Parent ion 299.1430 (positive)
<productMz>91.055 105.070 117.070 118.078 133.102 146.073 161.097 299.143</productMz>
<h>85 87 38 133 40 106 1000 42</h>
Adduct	[M+H]+
Formula	C14H22N2O3S
Fragments	161.097 C11H13O+; 146.073 C10H10O+; 133.102 C10H13+; 118.078 C9H10+; 117.070 C9H9+
Smiles	N(CCNS(C)(=O)=O)C(=O)c1ccc(C(C)(C)C)cc1
Name	4-tert-butyl-N-(2-methanesulfonamidoethyl)benzamide
Instrument	Bruker timsTOF Pro 2
Collision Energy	stepped 20/40/60 eV
Ccs	175.5
